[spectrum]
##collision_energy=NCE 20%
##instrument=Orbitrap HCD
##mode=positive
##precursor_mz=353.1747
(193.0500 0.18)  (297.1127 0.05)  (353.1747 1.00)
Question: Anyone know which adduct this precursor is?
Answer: [M+H]+
Question: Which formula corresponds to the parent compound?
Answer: C22H24O4
Question: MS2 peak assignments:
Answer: 297.1127 C18H17O4+, 193.0500 C10H9O4+
Question: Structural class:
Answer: Flavans
Question: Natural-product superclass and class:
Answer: Shikimates and Phenylpropanoids > Flavonoids > Flavanones
Question: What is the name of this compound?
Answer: candidone
Question: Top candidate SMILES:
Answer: COc1cc(OC)c2c(c1CC=C(C)C)OC(c1ccccc1)CC2=O
Question: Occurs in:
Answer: Tephrosia candida, Pongamia pinnata, Tephrosia quercetorum, Tephrosia elata and 1 more
